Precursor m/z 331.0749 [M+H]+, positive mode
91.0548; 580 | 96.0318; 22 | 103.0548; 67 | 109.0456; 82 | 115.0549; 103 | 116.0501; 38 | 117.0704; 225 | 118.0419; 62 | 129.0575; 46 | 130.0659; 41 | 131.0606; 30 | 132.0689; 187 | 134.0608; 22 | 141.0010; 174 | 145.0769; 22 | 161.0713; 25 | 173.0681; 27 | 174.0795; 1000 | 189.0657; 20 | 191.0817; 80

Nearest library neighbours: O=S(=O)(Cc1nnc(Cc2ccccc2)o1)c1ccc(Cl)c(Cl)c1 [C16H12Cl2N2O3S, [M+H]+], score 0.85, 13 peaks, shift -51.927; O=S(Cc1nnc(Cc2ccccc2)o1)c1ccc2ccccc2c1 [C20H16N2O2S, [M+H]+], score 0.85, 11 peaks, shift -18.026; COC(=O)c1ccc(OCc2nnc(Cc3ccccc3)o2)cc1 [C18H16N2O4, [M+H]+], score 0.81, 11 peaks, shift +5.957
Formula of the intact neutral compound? C16H14N2O4S
Formula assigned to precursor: C16H15N2O4S+
Fragmentation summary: 174.0795 C10H10N2O+, 132.0689 C8H8N2+, 91.0548 C7H7+
Notable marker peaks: 91.0548 = benzyl/tropylium
Propose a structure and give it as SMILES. O=S(=O)(Cc1nnc(Cc2ccccc2)o1)c1ccc(O)cc1
MS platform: Bruker timsTOF Pro 2
Collision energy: 40 eV
Collision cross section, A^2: 178.7
